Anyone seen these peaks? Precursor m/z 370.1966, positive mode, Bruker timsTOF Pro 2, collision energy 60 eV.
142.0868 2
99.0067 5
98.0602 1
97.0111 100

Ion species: [M+H]+
Mass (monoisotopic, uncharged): 369.1886
Formulas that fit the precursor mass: C18H28FN3O2S (+1.9 ppm), C19H29FNO3P (+6.5 ppm), C12H29Cl2N9 (-8.1 ppm), C15H30Cl2FN5 (+8.4 ppm); 51 CHNOPSFCl formulas within 10 ppm
Give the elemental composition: C18H28FN3O2S
What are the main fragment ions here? 97.0111 C5H5S+
Compute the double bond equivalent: 6
Putative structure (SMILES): C(C1CC(F)CN1Cc1cccs1)N(C)CC(O)CN1CCCC1=O
